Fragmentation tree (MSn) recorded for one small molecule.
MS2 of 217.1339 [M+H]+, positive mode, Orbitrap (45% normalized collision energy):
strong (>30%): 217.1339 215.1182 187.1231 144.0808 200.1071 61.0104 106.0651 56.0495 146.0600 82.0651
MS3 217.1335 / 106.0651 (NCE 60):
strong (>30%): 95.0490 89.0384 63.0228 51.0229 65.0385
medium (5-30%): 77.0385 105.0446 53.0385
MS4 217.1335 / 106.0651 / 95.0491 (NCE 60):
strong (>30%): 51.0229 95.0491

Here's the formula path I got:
C13H17N2O+, minus C6H9NO gives C7H8N+
Question: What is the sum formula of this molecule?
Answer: C13H16N2O
Question: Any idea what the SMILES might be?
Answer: C1CNCCC12Cc1ccccc1NC2=O
